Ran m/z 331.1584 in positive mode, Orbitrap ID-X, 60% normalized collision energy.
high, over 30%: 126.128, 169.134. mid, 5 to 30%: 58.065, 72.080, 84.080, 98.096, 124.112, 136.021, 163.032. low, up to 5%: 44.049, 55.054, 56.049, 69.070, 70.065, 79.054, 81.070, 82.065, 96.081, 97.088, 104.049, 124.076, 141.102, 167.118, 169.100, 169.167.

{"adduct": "[M+H]+", "candidate_formulas": "C17H22N4OS (-0.9 ppm), C9H26N6O3S2 (+1.0 ppm), C12H22F4N4S (+3.0 ppm), C10H19FN10S (+3.7 ppm), C14H28F2O2S2 (+3.8 ppm); 23 CHNOPSFCl formulas within 5 ppm", "formula": "C17H22N4OS", "fragments": "169.134 C9H17N2O+; 163.032 C8H7N2S+; 126.128 C8H16N+; 72.080 C4H10N+; 58.065 C3H8N+", "rdbe": "9", "smiles": "s1nc(-c2ccccc2)nc1C(=O)NCC1CCN(CC)CC1"}
